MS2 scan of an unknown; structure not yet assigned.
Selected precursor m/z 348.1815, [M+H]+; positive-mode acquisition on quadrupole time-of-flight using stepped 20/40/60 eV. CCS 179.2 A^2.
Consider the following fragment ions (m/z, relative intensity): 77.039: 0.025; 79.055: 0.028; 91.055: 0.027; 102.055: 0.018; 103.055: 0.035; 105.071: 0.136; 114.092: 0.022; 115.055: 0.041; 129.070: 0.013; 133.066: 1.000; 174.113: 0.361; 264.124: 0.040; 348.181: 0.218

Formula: C19H25NO5
Smiles: O=C(O)CCN(C(=O)CC1OCCc2ccccc21)C1CCOCC1
Name: 3-[2-(3,4-dihydro-1H-2-benzopyran-1-yl)-N-(oxan-4-yl)acetamido]propanoic acid
